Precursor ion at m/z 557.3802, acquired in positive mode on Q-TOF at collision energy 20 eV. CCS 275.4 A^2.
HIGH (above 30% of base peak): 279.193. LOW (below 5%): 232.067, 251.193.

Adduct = [2M+H]+
Formula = C13H22N6O
Fragments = 279.193 C13H23N6O+
